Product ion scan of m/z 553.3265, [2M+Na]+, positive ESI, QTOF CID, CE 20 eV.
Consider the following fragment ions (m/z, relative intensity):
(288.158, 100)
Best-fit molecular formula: C15H23NO3. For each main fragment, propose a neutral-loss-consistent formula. 288.158 C15H23NNaO3+.
